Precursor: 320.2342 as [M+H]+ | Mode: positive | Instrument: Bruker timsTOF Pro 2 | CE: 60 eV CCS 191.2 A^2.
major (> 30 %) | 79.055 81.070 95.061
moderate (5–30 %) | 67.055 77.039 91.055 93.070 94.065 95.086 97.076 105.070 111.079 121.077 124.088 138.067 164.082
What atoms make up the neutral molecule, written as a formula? C18H29N3O2. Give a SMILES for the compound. COCCn1nc(C)c(NC(=O)C2C(C=C(C)C)C2(C)C)c1C.
